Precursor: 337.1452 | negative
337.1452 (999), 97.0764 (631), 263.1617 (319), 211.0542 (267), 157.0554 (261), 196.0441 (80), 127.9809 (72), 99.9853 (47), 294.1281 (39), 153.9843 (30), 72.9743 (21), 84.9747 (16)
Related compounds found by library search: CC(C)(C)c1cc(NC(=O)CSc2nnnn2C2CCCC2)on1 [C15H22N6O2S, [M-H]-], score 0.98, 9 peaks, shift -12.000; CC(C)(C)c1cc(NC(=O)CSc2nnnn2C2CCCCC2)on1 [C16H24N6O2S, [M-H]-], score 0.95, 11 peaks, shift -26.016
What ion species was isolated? [M-H]-
Best-fit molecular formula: C14H22N6O2S
What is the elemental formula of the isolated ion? C14H21N6O2S-
Assign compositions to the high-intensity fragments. 211.0542 C9H11N2O2S-; 196.0441 C9H10NO2S-; 157.0554 C5H9N4S-; 153.9843 C3N5OS-; 97.0764 C5H9N2-
What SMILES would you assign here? CC(C)Cn1nnnc1SCC(=O)Nc1cc(C(C)(C)C)no1
MS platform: Bruker timsTOF Pro 2
CE: 20/40/60 eV combined
CCS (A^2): 193.0
